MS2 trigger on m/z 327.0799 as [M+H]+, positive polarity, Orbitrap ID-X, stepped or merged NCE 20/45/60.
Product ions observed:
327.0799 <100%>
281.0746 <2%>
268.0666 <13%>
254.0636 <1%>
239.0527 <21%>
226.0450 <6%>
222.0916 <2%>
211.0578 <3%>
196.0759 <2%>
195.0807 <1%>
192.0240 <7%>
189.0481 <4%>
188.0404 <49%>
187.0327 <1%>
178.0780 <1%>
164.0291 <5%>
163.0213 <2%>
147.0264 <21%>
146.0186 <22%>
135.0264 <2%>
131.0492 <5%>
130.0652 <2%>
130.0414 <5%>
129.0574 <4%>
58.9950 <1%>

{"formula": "C17H14N2O3S", "smiles": "Nc1nc(-c2ccc(Oc3ccccc3)cc2)c(CC(=O)O)s1", "name": "2-(2-amino-4-(4-phenoxyphenyl)thiazol-5-yl)acetic acid"}
